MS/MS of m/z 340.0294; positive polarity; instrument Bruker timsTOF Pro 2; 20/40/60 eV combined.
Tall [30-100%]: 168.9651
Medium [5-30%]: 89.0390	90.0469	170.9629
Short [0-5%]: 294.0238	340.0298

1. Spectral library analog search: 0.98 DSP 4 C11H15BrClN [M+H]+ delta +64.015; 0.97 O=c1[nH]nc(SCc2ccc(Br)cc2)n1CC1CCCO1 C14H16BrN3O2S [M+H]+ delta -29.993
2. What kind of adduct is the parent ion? [M+H]+
3. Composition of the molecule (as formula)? C13H14BrN3O3
4. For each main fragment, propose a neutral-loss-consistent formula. 168.9651 C7H6Br+; 90.0469 C7H6+; 89.0390 C7H5+
5. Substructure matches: carboxylic acid; tertiary amine; benzene ring; aryl bromide
6. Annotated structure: Cc1nonc1CN(CC(=O)O)Cc1cccc(Br)c1
7. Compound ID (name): 2-{[(3-bromophenyl)methyl][(4-methyl-1,2,5-oxadiazol-3-yl)methyl]amino}acetic acid
